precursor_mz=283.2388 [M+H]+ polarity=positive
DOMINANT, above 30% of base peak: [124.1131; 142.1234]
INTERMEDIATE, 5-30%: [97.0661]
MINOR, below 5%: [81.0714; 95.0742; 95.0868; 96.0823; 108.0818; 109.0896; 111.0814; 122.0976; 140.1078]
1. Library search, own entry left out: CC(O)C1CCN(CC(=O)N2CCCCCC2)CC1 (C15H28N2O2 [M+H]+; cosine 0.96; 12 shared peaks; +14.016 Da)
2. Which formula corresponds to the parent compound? C16H30N2O2
3. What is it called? 2-[4-(1-hydroxyethyl)piperidin-1-yl]-N-(2-methylcyclohexyl)acetamide
4. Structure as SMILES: C1(C)CCCCC1NC(=O)CN1CCC(C(C)O)CC1
5. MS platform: Bruker timsTOF Pro 2
6. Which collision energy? 40 eV
7. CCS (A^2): 177.2
